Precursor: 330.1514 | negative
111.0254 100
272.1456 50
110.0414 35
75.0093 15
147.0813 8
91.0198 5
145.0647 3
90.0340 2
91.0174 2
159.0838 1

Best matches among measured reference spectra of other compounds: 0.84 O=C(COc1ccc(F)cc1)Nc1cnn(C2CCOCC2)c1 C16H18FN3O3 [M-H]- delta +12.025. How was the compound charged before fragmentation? [M-H]-. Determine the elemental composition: C19H22FNO3. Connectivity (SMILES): Cc1ccc(CC(CO)CNC(=O)COc2ccc(F)cc2)cc1. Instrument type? Bruker timsTOF Pro 2. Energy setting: stepped 20/40/60 eV. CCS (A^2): 183.6.
